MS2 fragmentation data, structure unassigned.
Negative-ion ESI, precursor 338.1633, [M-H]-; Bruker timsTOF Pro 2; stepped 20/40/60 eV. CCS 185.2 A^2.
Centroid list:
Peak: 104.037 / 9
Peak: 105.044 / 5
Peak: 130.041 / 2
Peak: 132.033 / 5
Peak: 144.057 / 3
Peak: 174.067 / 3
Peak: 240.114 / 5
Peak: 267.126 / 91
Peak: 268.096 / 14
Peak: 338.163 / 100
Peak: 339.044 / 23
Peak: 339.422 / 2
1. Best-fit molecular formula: C18H21N5O2
2. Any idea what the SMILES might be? CCc1nnc(C23CCCC2CN(C(=O)c2cc(C#N)[nH]c2C)C3)o1
